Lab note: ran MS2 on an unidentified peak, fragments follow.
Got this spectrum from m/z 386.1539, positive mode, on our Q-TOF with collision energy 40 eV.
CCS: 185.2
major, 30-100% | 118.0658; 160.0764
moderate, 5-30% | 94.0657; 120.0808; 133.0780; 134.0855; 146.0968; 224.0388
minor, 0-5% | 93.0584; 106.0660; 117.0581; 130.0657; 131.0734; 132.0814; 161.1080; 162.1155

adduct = [M+H]+
neutral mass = 385.1460
precursor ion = C20H24N3O3S+
fragments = 160.0764 C10H10NO+; 134.0855 C8H10N2+; 118.0658 C8H8N+
formula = C20H23N3O3S
rdbe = 11
groups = amide; aniline nitrogen; sulfonamide; benzene ring; pyrrolidine
smiles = c12cc(S(=O)(=O)N3CCC(Nc4ccccc4)C3)ccc1CCN2C(C)=O
